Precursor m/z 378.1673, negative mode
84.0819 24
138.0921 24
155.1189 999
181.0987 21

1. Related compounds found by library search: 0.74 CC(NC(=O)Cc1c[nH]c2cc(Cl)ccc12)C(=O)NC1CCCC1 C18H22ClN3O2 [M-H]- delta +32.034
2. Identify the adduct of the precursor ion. [M+HCOO]-
3. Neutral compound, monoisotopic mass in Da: 333.1689
4. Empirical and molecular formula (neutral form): C17H23N3O4
5. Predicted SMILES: CC(NC(=O)NCc1ccc2c(c1)OCO2)C(=O)NC1CCCC1
6. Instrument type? Bruker timsTOF Pro 2
7. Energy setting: 40 eV
8. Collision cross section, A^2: 191.2
